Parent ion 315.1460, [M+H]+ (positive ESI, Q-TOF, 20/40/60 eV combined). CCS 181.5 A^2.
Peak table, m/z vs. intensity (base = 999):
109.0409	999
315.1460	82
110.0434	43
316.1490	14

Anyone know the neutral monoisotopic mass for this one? 314.1379. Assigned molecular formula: C16H18N4O3. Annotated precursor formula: C16H19N4O3+. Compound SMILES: CCCOc1ccc(-c2noc(-c3cc(C)[nH]n3)n2)cc1OC.
